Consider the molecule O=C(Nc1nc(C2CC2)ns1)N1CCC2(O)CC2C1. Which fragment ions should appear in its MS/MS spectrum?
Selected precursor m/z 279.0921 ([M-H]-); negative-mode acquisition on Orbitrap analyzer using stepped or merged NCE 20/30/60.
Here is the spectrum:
**MAJOR, over 30%** 279.0922 / 180.0775 / 140.0284 / 41.0141
**MODERATE, 5 to 30%** 151.0079 / 41.9981
**MINOR, up to 5%** 150.0002 / 119.0361
